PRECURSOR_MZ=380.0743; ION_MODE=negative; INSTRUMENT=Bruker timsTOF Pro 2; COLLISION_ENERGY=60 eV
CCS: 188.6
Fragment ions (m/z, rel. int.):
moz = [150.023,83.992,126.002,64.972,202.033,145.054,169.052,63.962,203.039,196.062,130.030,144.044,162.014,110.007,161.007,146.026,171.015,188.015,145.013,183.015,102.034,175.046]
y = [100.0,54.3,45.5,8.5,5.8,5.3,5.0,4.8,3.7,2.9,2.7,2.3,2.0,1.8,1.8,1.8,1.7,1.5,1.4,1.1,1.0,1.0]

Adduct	[M-H]-
Neutral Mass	381.0817
Fragments	202.033 C11H8NOS-, 150.023 C4H8NO3S-, 126.002 C5H4NOS-, 83.992 C3H2NS-, 64.972 HO2S-
Formula	C16H19N3O4S2
Groups	amide, sulfonamide, benzene ring, morpholine, thiazole
Smiles	CC(NC(=O)c1cccc(S(=O)(=O)N2CCOCC2)c1)c1cncs1
